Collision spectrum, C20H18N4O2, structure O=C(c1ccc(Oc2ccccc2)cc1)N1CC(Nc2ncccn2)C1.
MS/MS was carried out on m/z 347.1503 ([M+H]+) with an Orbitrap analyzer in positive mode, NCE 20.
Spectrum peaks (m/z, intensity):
96.0556:2[C4H6N3+] 108.0556:3[C5H6N3+] 134.0712:25[C7H8N3+] 152.0818:5 197.0596:25[C13H9O2+] 347.1499:100[C20H19N4O2+]
